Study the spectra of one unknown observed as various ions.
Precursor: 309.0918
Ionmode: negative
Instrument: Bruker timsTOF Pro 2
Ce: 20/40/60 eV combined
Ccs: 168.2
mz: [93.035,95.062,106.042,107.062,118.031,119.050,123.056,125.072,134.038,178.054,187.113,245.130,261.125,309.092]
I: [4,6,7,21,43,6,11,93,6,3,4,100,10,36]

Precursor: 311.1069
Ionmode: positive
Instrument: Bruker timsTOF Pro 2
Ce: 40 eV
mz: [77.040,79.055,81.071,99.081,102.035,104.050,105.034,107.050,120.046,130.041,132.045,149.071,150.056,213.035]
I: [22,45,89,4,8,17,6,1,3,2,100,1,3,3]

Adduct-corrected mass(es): 310.0991 from 309.0918 as [M-H]-, 310.0996 from 311.1069 as [M+H]+.
Formula	C14H18N2O4S
Fragments	from the [M-H]- precursor, 178.054 C6H12NO3S-, 118.031 C7H4NO-
Smiles	O=S(=O)(Cc1noc2ccccc12)NC1CCCOCC1
